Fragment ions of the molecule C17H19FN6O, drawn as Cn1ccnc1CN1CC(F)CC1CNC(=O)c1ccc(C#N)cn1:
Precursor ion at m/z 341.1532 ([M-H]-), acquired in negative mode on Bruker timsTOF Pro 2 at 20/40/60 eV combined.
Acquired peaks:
103.030[18] C6H3N2-
132.057[12] C7H6N3-
159.043[37]
321.147[100] C17H17N6O-
341.154[46] C17H18FN6O-
